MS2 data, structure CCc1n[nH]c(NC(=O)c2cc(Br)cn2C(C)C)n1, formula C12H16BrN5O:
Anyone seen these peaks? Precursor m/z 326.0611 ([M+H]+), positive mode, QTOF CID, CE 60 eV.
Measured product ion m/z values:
92.9336 / 207, 116.9336 / 202, 143.9447 / 1000, 171.9397 / 700
CCS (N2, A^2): 171.7
